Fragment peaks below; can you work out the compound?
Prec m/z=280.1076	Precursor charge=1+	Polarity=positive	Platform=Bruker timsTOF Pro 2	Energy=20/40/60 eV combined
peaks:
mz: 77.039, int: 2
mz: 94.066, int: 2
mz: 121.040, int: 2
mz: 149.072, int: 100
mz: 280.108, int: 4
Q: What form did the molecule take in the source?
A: [M+H]+
Q: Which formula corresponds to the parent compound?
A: C11H13F4N3O
Q: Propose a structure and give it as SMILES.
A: O=C(NCC(F)(F)C(F)F)c1[nH]nc2c1CCCC2
